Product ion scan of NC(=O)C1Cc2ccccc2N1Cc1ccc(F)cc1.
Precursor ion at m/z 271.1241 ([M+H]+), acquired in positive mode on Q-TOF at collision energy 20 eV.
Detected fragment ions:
m/z (Th)	Height
271.1253	0.08
226.1036	1.00
118.0661	0.08
109.0457	0.86
Collision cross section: 159.2
